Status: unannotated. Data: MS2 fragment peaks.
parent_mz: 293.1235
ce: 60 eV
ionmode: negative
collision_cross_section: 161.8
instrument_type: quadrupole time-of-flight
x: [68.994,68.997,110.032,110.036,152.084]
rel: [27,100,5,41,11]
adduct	[M-H]-
formula	C11H17F3N4O2
name	5-{1-[2-(2,2,2-trifluoroethoxy)ethyl]piperidin-3-yl}-2,3-dihydro-1H-1,2,4-triazol-3-one
smiles	O=c1nc(C2CCCN(CCOCC(F)(F)F)C2)[nH][nH]1
